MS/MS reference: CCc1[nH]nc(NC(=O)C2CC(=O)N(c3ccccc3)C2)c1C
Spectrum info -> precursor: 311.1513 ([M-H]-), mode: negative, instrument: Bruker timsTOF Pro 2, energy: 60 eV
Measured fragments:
#	M/Z	Height
1	92.0512	27
2	119.0493	10
3	124.0884	90
4	135.0439	34
5	136.0878	3
6	150.0676	100
7	160.0876	5
8	178.0976	5
CCS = 182.6
